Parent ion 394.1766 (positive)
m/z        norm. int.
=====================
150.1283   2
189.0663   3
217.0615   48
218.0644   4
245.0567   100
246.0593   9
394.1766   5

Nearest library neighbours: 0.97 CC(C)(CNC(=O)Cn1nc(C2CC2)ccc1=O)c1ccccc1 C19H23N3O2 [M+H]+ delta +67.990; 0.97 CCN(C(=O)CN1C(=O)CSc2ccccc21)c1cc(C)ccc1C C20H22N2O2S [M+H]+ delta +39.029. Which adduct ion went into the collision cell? [M+H]+. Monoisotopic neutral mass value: 393.1689. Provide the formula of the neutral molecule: C22H23N3O4. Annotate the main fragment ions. 245.0567 C12H9N2O4+, 217.0615 C11H9N2O3+, 189.0663 C10H9N2O2+. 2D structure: n1(CC(=O)NC(C)CCc2ccccc2)nc(C(=O)OC)c2ccccc2c1=O. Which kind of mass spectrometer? Bruker timsTOF Pro 2. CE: 20 eV. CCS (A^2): 264.2.
